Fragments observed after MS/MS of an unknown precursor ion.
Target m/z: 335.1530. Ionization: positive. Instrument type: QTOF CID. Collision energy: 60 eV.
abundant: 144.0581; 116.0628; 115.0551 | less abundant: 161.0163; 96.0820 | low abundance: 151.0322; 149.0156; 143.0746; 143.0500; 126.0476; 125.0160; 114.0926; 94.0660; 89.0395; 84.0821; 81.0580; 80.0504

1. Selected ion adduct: [M+H]+
2. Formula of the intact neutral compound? C18H23ClN2O2
3. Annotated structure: CN1CCC2OCCN(C(=O)C3CC3c3cccc(Cl)c3)C2C1
